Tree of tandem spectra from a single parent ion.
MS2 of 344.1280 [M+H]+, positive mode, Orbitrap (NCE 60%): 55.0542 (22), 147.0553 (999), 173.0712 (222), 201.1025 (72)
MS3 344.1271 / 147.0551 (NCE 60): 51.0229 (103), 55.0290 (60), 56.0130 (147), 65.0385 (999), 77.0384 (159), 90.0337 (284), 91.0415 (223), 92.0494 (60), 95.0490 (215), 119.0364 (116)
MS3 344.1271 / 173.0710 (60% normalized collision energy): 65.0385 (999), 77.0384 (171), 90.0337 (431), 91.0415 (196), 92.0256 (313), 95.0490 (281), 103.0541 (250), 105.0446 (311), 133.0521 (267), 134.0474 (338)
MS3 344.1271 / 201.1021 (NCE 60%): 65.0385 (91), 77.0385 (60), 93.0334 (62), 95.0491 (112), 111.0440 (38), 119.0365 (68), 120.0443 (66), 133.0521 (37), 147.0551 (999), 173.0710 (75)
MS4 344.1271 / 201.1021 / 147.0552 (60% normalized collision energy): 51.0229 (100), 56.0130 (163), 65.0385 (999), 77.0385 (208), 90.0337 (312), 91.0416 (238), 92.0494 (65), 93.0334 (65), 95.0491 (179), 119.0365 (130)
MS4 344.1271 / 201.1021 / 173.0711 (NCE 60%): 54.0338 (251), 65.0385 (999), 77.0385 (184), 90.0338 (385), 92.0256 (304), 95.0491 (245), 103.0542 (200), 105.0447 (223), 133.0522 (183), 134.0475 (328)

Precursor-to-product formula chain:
C17H19ClN5O+, minus C9H12ClN3 gives C8H7N2O+
C17H19ClN5O+, minus C7H10ClN3 gives C10H9N2O+
C17H19ClN5O+, minus C5H6ClN3 gives C12H13N2O+, minus C4H6 gives C8H7N2O+
C17H19ClN5O+, minus C5H6ClN3 gives C12H13N2O+, minus C2H4 gives C10H9N2O+
Formula	C17H18ClN5O
Smiles	CN(c1ncc(Cl)cn1)C1CCN(c2nc3ccccc3o2)CC1
Name	N-[1-(1,3-benzoxazol-2-yl)piperidin-4-yl]-5-chloro-N-methylpyrimidin-2-amine
